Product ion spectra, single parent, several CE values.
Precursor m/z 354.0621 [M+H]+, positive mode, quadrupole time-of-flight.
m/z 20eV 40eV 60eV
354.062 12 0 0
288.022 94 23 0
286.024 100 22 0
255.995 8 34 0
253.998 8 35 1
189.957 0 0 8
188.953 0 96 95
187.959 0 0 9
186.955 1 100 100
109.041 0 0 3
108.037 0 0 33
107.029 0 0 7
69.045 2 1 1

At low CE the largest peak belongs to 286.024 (C12H14BrFNO+); by high CE, 186.955 (C7H5BrF+) is largest.
{"fragments": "286.024 C12H14BrFNO+, 253.998 C11H10BrFN+, 186.955 C7H5BrF+, 108.037 C7H5F+", "formula": "C15H17BrFN3O", "smiles": "C(c1c(F)cccc1Br)N1CC(OC)CC1c1ncc[nH]1"}
